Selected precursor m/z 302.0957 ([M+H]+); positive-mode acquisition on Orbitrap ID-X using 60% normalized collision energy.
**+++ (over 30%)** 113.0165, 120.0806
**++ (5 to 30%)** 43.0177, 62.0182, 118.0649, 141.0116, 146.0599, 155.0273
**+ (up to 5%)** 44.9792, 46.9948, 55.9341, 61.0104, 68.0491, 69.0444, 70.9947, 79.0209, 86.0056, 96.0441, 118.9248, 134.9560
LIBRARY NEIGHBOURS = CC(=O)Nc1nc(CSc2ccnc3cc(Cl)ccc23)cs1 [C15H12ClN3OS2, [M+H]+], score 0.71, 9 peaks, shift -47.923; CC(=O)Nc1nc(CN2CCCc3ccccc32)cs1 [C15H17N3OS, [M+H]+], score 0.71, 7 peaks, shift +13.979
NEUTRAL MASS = 301.0885
FORMULA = C15H15N3O2S
FRAGMENTS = 155.0273 C6H7N2OS+, 146.0599 C9H8NO+, 141.0116 C5H5N2OS+, 120.0806 C8H10N+, 113.0165 C4H5N2S+
SMILES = CC(=O)Nc1nc(CC(=O)N2CCc3ccccc32)cs1
